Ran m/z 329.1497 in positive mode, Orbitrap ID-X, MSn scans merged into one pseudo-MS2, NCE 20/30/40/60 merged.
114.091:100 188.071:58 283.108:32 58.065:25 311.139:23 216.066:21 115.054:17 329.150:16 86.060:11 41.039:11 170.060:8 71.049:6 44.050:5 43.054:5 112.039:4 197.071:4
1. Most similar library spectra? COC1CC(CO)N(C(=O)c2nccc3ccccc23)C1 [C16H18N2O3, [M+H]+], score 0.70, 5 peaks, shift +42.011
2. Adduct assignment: [M+H]+
3. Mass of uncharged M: 328.1423
4. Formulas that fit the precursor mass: C18H20N2O4 (+0.4 ppm), C16H22F2N2OS (+1.0 ppm), C15H24ClF3O2 (+2.2 ppm), C21H19F3 (-4.5 ppm); 25 CHNOPSFCl formulas within 5 ppm
5. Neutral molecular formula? C18H20N2O4
6. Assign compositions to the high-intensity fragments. 311.139 C18H19N2O3+; 283.108 C16H15N2O3+; 188.071 C11H10NO2+; 114.091 C6H12NO+; 58.065 C3H8N+
7. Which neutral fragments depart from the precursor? H2O (water) to 311.139
8. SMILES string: c1(Oc2ccccc2)ccnc(C(=O)N2CCOCC2CCO)c1
